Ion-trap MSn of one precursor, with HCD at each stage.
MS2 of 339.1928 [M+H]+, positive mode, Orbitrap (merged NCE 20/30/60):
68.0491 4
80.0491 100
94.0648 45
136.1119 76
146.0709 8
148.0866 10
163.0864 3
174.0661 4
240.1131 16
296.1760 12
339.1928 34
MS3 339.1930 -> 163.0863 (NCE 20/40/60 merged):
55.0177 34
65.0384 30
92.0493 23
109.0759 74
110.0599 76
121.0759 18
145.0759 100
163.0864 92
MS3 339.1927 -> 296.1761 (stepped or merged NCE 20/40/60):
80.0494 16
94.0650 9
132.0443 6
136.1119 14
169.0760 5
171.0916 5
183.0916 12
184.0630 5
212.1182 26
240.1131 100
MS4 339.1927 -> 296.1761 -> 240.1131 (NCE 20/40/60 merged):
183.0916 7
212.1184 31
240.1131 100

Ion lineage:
C18H23N6O+ -(C9H12N4)-> C9H11N2O+
Question: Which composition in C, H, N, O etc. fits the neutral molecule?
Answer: C18H22N6O
Question: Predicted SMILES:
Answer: CC(C)CC(C(=O)Nc1cccc(-n2nnnc2C)c1)n1cccc1
